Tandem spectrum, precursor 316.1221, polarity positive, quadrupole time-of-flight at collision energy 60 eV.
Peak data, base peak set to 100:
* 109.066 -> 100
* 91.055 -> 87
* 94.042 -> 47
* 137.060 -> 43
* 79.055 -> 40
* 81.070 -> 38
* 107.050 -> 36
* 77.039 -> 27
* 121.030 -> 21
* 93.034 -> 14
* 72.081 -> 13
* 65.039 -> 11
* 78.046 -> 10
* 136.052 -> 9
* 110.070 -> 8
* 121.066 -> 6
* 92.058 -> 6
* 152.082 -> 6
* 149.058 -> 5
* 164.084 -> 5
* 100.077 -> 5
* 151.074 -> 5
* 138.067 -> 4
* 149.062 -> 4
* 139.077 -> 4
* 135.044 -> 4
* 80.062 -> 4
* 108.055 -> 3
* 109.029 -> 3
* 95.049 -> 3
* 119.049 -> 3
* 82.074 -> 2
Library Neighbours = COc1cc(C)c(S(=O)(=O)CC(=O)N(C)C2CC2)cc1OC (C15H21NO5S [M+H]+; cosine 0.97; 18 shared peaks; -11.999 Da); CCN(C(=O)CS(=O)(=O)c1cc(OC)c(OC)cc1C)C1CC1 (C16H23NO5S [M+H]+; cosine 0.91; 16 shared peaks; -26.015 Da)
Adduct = [M+H]+
Neutral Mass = 315.1140
Formula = C14H21NO5S
Fragments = 137.060 C8H9O2+, 109.066 C7H9O+, 107.050 C7H7O+, 91.055 C7H7+, 77.039 C6H5+
Diagnostic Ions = 77.039 = phenyl
Rdbe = 5
Smiles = COc1cc(C)c(S(=O)(=O)C(C)C(=O)N(C)C)cc1OC
